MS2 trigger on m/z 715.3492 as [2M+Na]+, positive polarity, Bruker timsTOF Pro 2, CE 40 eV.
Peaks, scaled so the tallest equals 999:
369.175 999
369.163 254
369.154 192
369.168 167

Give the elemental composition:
C18H23FN4O2
